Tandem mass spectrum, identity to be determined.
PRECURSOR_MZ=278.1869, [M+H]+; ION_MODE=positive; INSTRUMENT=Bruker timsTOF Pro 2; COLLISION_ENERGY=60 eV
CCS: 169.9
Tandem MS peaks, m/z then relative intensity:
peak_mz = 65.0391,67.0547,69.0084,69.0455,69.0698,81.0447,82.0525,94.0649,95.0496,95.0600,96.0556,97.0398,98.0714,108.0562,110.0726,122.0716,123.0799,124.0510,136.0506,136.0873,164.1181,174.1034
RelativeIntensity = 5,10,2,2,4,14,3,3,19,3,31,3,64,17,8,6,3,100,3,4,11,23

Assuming [M+H]+, subtracting the adduct gives 278.1869 - 1.0073 = 277.1796 Da for the neutral.
Tolerance 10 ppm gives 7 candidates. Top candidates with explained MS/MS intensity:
C8H23N9S -0.3 ppm, 81%
C15H23N3O2 +2.2 ppm, 100%
C13H28NO3P -3.8 ppm, 89%
C14H28ClNO2 -4.4 ppm, 68%
C8H20FN9O +7.7 ppm, 67%
m/z 82.0525 is explained by C15H23N3O2 as C4H6N2+; no subformula of C13H28NO3P matches it.
best_formula=C15H23N3O2 ppm_error=+2.2 rdbe=6
Product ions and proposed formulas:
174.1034 C10H12N3+, loss of C5H12O2
164.1181 C9H14N3+, loss of C6H10O2
124.0510 C5H6N3O+, loss of C10H18O
108.0562 C5H6N3+, loss of C10H18O2
98.0714 C4H8N3+, loss of C11H16O2
96.0556 C4H6N3+, loss of C11H18O2
95.0496 C6H7O+, loss of C9H17N3O
81.0447 C4H5N2+, loss of C11H19NO2
67.0547 C5H7+, loss of C10H17N3O2
Fragment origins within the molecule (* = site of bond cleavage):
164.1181 *Nc1cc(C)n(C(C)C2CC2)n1
124.0510 *C(=O)Nc1cc(C)n(*)n1
98.0714 *Nc1cc(C)n(*)n1
96.0556 *Nc1cc(C)n(*)n1
Assigned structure Cc1cc(NC(=O)C2(O)CCCC2)nn1C(C)C1CC1; molecular formula C15H23N3O2.
